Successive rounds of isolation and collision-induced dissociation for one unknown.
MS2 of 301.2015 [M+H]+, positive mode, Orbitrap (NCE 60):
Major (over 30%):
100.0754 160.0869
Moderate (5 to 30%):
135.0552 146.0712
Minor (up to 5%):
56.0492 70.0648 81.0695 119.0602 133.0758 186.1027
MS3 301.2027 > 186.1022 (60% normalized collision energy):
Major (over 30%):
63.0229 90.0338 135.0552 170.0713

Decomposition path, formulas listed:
C17H25N4O+ -(C6H13NO)-> C11H12N3+
Composition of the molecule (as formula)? C17H24N4O. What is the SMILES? C1CN(CC2CCCN(c3ccc(C#N)c(C)n3)C2)CCO1.
